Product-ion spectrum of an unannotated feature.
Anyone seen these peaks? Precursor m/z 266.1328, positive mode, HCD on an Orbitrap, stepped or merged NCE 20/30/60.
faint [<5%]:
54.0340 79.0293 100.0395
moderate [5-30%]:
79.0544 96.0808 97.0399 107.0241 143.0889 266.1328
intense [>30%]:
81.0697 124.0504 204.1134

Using [M+H]+, the arithmetic 266.1328 - 1.0073 gives 265.1255 Da for M.
Filtering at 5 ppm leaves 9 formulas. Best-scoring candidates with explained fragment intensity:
C10H20FN3O2S -1.9 ppm, 71%
C13H19N3OS +2.4 ppm, 98%
C8H14F3N7 -2.8 ppm, 47%
C11H24NO2PS -3.8 ppm, 50%
C11H21FNO3P +4.6 ppm, 47%
Preferred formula C13H19N3OS -- +2.4 ppm, RDBE 6, strongest fragment support.
Key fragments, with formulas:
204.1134 C11H14N3O+, loss of C2H6S
143.0889 C8H15S+, loss of C5H5N3O
124.0504 C5H6N3O+, loss of C8H14S
107.0241 C5H3N2O+, loss of C8H17NS
96.0808 C6H10N+, loss of C7H10N2OS
81.0697 C6H9+, loss of C7H11N3OS
79.0544 C6H7+, loss of C7H13N3OS
Q: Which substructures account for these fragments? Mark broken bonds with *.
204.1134 *C1CCCC(NC(=O)c2cncnc2)C1
143.0889 *C1CCCC(SCC)C1
124.0504 *NC(=O)c1cncnc1
107.0241 *C(=O)c1cncnc1
Answer: C13H19N3OS, CCSC1CCCC(NC(=O)c2cncnc2)C1
